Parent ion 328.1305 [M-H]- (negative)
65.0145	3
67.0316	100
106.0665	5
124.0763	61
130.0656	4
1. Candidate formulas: C17H19N3O4 (+0.7 ppm), C11H25Cl2N5O2 (-2.3 ppm), C15H18F3N3O2 (+8.1 ppm), C13H25ClFNO5 (-8.4 ppm); 48 CHNOPSFCl formulas within 10 ppm
2. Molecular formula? C17H19N3O4
3. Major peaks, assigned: 124.0763 C7H10NO-, 106.0665 C7H8N-, 67.0316 C3H3N2-
4. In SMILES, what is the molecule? O=C(O)Cc1cccc(NC(=O)c2ccn(C3CCOCC3)n2)c1
5. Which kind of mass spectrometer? Bruker timsTOF Pro 2
6. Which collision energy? 60 eV
7. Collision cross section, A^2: 181.6
